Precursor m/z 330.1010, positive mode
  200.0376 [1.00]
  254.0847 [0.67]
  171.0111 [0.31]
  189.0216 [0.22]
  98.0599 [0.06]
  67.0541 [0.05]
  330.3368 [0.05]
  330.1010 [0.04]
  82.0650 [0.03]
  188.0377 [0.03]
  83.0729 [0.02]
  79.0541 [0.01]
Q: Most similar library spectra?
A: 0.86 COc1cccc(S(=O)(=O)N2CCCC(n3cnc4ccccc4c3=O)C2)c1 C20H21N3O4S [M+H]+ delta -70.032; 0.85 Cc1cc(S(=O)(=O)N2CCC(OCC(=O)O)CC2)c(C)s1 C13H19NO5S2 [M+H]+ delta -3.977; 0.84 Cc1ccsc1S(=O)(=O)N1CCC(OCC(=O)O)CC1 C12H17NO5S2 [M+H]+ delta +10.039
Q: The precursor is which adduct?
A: [M+H]+
Q: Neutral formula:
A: C14H19NO6S
Q: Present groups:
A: carboxylic acid; methoxy; sulfonamide; benzene ring; piperidine
Q: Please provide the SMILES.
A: COc1ccccc1S(=O)(=O)N1CCC(OCC(=O)O)CC1
Q: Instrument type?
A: Orbitrap ID-X
Q: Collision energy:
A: 20% (normalized)
